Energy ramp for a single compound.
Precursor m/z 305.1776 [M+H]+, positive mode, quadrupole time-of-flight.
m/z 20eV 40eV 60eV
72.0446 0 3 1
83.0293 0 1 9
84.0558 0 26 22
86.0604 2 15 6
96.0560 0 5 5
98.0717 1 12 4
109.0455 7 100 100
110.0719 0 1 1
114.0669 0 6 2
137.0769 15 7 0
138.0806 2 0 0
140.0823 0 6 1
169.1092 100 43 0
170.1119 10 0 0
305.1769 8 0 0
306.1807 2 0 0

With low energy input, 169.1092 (C7H13N4O+) is the prominent product ion; with high energy input, 109.0455 (C7H6F+) is.
1. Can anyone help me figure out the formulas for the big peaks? 169.1092 C7H13N4O+, 137.0769 C9H10F+, 109.0455 C7H6F+, 98.0717 C4H8N3+, 86.0604 C4H8NO+, 84.0558 C3H6N3+
2. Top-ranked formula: C16H21FN4O
3. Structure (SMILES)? CCC(c1ccc(F)cc1)N1CCOC(c2nncn2C)C1
4. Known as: 4-[1-(4-fluorophenyl)propyl]-2-(4-methyl-4H-1,2,4-triazol-3-yl)morpholine
